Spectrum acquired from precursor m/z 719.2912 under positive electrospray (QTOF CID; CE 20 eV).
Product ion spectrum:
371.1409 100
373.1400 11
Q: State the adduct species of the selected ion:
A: [2M+Na]+
Q: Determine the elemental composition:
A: C18H24N2O3S
